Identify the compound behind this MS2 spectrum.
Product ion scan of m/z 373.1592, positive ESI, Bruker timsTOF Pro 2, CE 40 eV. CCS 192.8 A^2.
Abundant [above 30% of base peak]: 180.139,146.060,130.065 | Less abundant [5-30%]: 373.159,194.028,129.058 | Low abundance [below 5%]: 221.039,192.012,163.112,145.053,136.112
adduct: [M+H]+
formula: C20H24N2O3S
smiles: O=S(=O)(c1ccc2ncccc2c1)N1CC2(CCOCC2)C2CCCC21
